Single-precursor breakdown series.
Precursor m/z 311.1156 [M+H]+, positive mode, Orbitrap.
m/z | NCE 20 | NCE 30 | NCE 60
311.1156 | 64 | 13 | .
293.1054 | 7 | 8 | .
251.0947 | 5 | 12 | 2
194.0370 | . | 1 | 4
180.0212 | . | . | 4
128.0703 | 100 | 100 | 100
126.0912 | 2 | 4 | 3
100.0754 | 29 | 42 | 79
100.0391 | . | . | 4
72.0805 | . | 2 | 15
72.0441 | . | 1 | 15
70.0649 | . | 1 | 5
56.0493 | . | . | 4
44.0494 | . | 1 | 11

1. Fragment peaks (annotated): 251.0947 C13H16ClN2O+; 128.0703 C6H10NO2+; 100.0754 C5H10NO+; 72.0805 C4H10N+; 72.0441 C3H6NO+; 44.0494 C2H6N+
2. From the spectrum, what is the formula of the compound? C15H19ClN2O3
3. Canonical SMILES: C1COC(CC(=O)Nc2ccc(C)c(Cl)c2)C(=O)N1CC
4. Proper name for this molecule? N-(3-chloro-4-methylphenyl)-2-(4-ethyl-3-oxomorpholin-2-yl)acetamide
